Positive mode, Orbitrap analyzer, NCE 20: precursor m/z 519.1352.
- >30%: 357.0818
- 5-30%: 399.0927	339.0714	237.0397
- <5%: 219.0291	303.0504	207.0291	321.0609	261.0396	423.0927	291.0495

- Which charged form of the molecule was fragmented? [M+H]+
- Neutral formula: C21H26O15
- Give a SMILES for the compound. O=c1ccc2c(O)c(C3OC(CO)C(O)C(O)C3O)c(O)c(OC3OC(CO)C(O)C(O)C3O)c2o1
